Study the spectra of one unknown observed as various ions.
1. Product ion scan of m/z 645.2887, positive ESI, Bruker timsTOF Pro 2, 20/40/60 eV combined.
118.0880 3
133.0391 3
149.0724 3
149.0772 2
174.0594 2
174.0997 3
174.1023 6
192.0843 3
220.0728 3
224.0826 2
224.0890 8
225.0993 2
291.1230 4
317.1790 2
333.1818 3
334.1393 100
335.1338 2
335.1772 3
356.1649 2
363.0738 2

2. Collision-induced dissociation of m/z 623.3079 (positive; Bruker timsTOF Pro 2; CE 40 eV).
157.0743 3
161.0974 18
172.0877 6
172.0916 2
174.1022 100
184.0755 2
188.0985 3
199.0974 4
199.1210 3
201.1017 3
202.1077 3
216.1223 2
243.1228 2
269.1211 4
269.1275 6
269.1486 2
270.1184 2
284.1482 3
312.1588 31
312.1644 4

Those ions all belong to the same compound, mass 311.1497 from 645.2887 as [2M+Na]+; 311.1503 from 623.3079 as [2M+H]+.
{"formula": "C15H17N7O", "fragments": "from the [2M+H]+ precursor, 312.1588 C15H18N7O+, 202.1077 C10H12N5+, 174.1022 C10H12N3+, 172.0877 C10H10N3+", "smiles": "Cc1ccc(NCc2noc(C3CC3)n2)cc1-n1nnnc1C", "name": "N-[(5-cyclopropyl-1,2,4-oxadiazol-3-yl)methyl]-4-methyl-3-(5-methyl-1H-1,2,3,4-tetrazol-1-yl)aniline"}
